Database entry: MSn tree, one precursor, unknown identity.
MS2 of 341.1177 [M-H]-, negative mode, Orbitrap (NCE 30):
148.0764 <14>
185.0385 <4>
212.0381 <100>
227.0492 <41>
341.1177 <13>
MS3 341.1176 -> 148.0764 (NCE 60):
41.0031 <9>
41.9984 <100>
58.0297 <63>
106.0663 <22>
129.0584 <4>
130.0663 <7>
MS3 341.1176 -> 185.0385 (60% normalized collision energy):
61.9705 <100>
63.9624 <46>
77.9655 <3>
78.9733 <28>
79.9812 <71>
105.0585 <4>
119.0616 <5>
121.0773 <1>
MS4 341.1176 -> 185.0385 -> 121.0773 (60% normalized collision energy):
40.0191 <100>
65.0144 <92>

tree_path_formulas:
C15H21N2O5S- -(C6H11NO4S)-> C9H10NO-
C15H21N2O5S- -(C8H12O3)-> C7H9N2O2S-
Identify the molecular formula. C15H22N2O5S
Deduced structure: C(CC(C)C)(NS(=O)(=O)c1ccc(C)c(NC(C)=O)c1)C(=O)O
